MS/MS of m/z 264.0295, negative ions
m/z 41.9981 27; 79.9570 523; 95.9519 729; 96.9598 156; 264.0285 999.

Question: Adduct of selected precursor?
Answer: [M-H]-
Question: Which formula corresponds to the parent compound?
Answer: C7H11N3O6S
Question: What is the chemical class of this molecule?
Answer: Amino acids, peptides, and analogues
Question: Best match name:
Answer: Avibactam
Question: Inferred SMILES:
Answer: OS(=O)(=O)ON1C(=O)N2CC1CCC2C(N)=O
Question: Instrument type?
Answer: Orbitrap ID-X, MSn scans merged into one pseudo-MS2
Question: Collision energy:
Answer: stepped or merged NCE 20/40/45/60
